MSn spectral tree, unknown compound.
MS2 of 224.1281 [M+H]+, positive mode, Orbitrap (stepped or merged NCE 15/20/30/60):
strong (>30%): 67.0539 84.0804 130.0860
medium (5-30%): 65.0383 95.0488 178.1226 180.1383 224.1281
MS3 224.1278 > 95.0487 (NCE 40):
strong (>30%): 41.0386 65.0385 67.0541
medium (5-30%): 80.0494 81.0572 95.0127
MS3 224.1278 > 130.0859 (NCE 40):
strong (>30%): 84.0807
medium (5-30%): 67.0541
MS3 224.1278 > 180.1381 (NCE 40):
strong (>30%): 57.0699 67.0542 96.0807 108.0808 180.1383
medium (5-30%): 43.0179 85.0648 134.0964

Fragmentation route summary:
C12H18NO3+ -(C6H11NO2)-> C6H7O+
C12H18NO3+ -(C6H6O)-> C6H12NO2+
C12H18NO3+ -(CO2)-> C11H18NO+
1. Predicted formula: C12H17NO3
2. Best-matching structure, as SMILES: O=C(NC1(C(=O)O)CCCC1)C1CC=CC1
3. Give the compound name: 1-(Cyclopent-3-ene-1-carboxamido)cyclopentane-1-carboxylic acid
